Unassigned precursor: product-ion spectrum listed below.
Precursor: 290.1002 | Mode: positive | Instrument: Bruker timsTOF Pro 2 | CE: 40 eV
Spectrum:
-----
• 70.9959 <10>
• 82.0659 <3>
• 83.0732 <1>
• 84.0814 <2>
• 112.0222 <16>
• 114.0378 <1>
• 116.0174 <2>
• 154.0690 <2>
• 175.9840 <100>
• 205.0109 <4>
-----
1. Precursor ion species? [M+H]+
2. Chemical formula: C11H19N3O2S2
3. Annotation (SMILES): CNC1CCN(S(=O)(=O)c2sc(C)nc2C)CC1
4. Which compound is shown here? 1-[(2,4-dimethyl-1,3-thiazol-5-yl)sulfonyl]-N-methylpiperidin-4-amine
